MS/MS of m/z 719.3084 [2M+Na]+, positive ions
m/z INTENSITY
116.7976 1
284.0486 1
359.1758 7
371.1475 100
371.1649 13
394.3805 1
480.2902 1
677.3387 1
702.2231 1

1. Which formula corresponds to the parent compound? C20H20N4O2
2. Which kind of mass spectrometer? Bruker timsTOF Pro 2
3. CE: stepped 20/40/60 eV
4. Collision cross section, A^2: 273.1
